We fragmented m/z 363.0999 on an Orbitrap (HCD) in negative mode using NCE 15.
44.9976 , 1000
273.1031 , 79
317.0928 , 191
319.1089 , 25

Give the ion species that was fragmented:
[M+HCOO]-
Candidate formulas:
C16H15FN2O4 (+0.4 ppm), C9H23N2O6PS (+0.8 ppm), C9H12F6N6 (-3.4 ppm); 35 CHNOPSFCl formulas within 5 ppm
Which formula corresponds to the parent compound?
C16H15FN2O4
What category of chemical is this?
Organoheterocyclic compounds > Quinolines and derivatives > Quinoline carboxylic acids
Top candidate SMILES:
CC1COc2c(C3(N)CC3)c(F)cc3c(=O)c(C(=O)O)cn1c23
Compound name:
Pazufloxacin
